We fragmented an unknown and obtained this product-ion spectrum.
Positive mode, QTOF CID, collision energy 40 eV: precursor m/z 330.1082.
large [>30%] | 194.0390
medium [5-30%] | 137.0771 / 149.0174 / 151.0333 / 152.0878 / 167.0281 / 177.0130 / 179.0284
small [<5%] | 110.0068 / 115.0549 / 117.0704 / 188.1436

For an [M+H]+ ion, the uncharged species has mass 330.1082 - 1.0073 = 329.1009 Da.
Elemental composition C17H16FN3OS (+3.4 ppm, RDBE 11), picked from 62 formulas within 10 ppm.
So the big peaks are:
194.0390 C8H8N3OS+, loss of C9H9F
152.0878 C9H11FN+, loss of C8H6N2OS
137.0771 C9H10F+, loss of C8H7N3OS
Which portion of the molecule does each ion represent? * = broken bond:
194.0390 *NC(=O)c1cnc2snc(C)c2c1
152.0878 *NC(C)c1ccc(C)c(F)c1
137.0771 *C(C)c1ccc(C)c(F)c1
The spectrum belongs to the C17H16FN3OS compound Cc1ccc(C(C)NC(=O)c2cnc3snc(C)c3c2)cc1F.
Alternative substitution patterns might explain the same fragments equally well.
